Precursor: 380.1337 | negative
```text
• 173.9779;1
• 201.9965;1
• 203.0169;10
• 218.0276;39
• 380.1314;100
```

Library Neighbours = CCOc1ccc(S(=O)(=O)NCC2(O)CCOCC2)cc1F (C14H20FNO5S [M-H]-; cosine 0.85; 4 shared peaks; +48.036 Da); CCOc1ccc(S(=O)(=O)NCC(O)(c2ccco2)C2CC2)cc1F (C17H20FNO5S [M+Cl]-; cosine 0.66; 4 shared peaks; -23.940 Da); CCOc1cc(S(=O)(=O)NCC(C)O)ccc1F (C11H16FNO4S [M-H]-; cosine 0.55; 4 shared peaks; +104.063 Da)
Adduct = [M-H]-
Neutral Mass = 381.1410
Candidate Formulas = C19H24FNO4S (-0.1 ppm), C17H26F3NOS2 (+0.5 ppm), C13H27Cl2F2N3O3 (+3.2 ppm), C18H23NO8 (-3.6 ppm); 50 CHNOPSFCl formulas within 5 ppm
Formula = C19H24FNO4S
Smiles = c1c(S(=O)(=O)NCC(C)(O)CCc2ccccc2)ccc(OCC)c1F
Instrument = Orbitrap ID-X
Collision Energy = NCE 20%
